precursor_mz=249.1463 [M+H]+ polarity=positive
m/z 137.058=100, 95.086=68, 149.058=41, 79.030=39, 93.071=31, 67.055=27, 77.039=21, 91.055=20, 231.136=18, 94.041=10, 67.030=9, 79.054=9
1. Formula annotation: C11H16N6O
2. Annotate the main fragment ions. 231.136 C11H15N6+; 149.058 C5H5N6+; 137.058 C4H5N6+; 95.086 C7H11+; 93.071 C7H9+; 91.055 C7H7+; 79.054 C6H7+; 67.055 C5H7+
3. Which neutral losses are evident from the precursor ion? H2O (water) to 231.136
4. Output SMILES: OC1(CNc2ccc3nnnn3n2)CCCCC1
5. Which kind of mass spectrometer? Bruker timsTOF Pro 2
6. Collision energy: 40 eV
7. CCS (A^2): 161.4
